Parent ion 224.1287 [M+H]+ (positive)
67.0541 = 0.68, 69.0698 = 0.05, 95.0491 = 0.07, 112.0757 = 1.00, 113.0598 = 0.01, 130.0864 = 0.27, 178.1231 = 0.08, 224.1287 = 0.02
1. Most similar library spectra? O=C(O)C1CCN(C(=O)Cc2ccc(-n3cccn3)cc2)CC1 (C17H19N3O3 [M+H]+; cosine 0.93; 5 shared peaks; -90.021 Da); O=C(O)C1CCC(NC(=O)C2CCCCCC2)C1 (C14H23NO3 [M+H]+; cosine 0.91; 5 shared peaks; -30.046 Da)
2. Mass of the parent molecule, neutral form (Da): 223.1208
3. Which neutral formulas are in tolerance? C9H18FNO4 (-2.5 ppm), C12H17NO3 (+2.6 ppm), C10H19F2NS (+3.6 ppm)
4. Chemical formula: C12H17NO3
5. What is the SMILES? C1(C(=O)NC2CCC(C(=O)O)C2)CC=CC1
6. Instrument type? Orbitrap ID-X
7. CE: NCE 30
